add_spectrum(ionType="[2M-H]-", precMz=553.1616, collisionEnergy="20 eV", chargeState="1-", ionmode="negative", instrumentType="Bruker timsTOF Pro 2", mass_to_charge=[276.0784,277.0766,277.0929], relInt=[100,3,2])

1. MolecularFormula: C16H11N3O2
2. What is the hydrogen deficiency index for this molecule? 13
